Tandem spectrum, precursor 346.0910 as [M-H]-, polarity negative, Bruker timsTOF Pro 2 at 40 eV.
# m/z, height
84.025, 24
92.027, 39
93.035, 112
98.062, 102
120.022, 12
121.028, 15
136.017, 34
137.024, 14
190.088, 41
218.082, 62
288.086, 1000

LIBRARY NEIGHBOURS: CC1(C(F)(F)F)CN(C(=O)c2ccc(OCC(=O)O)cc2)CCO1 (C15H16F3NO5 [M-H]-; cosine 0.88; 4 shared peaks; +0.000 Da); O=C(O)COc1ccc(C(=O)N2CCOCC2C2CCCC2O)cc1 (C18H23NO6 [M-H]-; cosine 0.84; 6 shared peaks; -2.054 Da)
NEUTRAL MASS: 347.0981
FORMULA: C15H16F3NO5
PRECURSOR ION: C15H15F3NO5-
GROUPS: carboxylic acid; amide; benzene ring; morpholine; trifluoromethyl
SMILES: CC1CN(C(=O)c2ccc(OCC(=O)O)cc2)CC(C(F)(F)F)O1
NAME: 2-{4-[2-methyl-6-(trifluoromethyl)morpholine-4-carbonyl]phenoxy}acetic acid
